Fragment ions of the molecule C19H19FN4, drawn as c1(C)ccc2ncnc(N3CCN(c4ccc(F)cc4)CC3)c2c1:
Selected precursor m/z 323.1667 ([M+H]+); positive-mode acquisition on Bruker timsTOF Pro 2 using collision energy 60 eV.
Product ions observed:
strong (>30%): 91.055 145.077 [C9H9N2+] 159.092 [C10H11N2+]
medium (5-30%): 95.030 [C6H4F+] 109.045 [C7H6F+] 115.054 [C9H7+] 116.050 [C8H6N+] 117.058 118.065 [C8H8N+] 122.041 [C7H5FN+] 142.066 [C10H8N+] 143.062 [C9H7N2+] 144.069 [C9H8N2+] 158.084 [C10H10N2+] 172.087 [C10H10N3+] 186.103 [C11H12N3+]
